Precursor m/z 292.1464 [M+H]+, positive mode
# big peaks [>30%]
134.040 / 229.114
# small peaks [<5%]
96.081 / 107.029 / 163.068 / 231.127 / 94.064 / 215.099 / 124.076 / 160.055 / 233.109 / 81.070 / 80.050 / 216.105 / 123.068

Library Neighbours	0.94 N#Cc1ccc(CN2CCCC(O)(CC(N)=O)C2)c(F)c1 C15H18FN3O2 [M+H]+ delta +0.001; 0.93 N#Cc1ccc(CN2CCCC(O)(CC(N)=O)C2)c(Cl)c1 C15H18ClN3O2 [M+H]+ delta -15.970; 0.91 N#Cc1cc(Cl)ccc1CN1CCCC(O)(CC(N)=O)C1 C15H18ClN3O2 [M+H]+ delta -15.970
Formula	C15H18FN3O2
Fragments	229.114 C14H14FN2+, 163.068 C9H8FN2+, 134.040 C8H5FN+, 107.029 C7H4F+, 96.081 C6H10N+
Groups	amide; alcohol; tertiary amine; nitrile; benzene ring; piperidine; aryl fluoride
Smiles	N#Cc1ccc(CN2CCCC(O)(CC(N)=O)C2)cc1F
Instrument	Bruker timsTOF Pro 2
Collision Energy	40 eV
Ccs	169.4
